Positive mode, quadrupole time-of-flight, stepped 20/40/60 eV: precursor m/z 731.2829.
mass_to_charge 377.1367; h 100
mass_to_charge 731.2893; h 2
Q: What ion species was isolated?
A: [2M+Na]+
Q: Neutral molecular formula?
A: C22H18N4O
Q: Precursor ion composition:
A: C44H36N8NaO2+
Q: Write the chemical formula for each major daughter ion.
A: 377.1367 C22H18N4NaO+
